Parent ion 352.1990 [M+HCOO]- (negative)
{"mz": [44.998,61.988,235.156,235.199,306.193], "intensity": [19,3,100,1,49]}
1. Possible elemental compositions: C15H25N5O2 (-0.1 ppm), C10H26ClN9 (+2.7 ppm), C12H26FN5O3 (-3.8 ppm), C14H29NO6 (+4.3 ppm); 5 CHNOPSFCl formulas within 5 ppm
2. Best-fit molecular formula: C15H25N5O2
3. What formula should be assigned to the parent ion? C16H26N5O4-
4. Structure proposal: CCNC(=O)N1CCC(NC(=O)c2cc(C(C)C)nn2C)C1
5. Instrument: Orbitrap ID-X
6. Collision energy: NCE 20
